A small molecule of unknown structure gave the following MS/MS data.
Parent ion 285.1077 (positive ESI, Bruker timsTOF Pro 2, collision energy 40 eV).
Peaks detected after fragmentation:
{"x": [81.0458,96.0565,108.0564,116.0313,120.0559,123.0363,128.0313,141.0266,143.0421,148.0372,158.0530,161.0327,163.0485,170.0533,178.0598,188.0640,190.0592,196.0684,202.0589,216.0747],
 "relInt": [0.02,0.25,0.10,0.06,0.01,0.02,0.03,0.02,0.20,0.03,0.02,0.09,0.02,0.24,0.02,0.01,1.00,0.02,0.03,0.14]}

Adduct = [M+H]+
Formula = C11H11F3N6
Smiles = Cc1cc(C(F)(F)F)nc(N2CC(c3nc[nH]n3)C2)n1
Name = 4-methyl-2-[3-(1H-1,2,4-triazol-3-yl)azetidin-1-yl]-6-(trifluoromethyl)pyrimidine
